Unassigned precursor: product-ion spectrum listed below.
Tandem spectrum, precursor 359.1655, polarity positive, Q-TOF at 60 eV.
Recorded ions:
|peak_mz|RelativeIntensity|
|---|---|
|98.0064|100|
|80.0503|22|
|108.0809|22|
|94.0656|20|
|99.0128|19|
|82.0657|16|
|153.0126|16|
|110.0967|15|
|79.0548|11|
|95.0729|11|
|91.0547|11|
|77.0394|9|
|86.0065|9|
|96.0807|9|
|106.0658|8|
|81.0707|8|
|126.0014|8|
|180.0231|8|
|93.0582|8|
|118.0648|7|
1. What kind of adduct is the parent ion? [M+H]+
2. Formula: C17H22N6OS
3. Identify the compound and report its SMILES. C=CCn1cc(C(=O)N(Cc2nccs2)C2CC23CCNCC3)nn1
